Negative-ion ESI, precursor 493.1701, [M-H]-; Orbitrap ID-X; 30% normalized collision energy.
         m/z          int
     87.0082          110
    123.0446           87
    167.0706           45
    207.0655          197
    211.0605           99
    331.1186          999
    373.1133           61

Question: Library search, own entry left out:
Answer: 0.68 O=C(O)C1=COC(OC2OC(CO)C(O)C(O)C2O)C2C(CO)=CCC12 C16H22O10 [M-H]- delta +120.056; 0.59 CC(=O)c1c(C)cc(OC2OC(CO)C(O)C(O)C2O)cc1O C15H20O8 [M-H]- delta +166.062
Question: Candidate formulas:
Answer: C21H28ClFN8OS (-1.1 ppm), C23H28ClF5N2O2 (+2.9 ppm), C24H30O11 (-2.9 ppm), C17H29F2N8O3PS (-3.1 ppm), C15H24F2N10O7 (-4.8 ppm); 182 CHNOPSFCl formulas within 5 ppm
Question: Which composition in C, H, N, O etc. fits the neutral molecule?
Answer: C24H30O11
Question: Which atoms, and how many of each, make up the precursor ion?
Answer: C24H29O11-
Question: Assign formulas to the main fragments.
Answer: 373.1133 C16H21O10-, 331.1186 C18H19O6-, 211.0605 C10H11O5-, 207.0655 C11H11O4-, 167.0706 C9H11O3-, 123.0446 C7H7O2-, 87.0082 C3H3O3-
Question: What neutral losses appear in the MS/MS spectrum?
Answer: C6H10O5 (an anhydrohexose) to 331.1186
Question: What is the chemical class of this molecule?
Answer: Lipids and lipid-like molecules > Prenol lipids
Question: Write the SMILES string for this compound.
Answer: CC1C(=O)CC2C(C(=O)OCCc3ccc(O)cc3)=COC(OC3OC(CO)C(O)C(O)C3O)C12
Question: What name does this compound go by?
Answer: Syringopicroside
Question: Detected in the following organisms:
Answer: Syringa reticulata
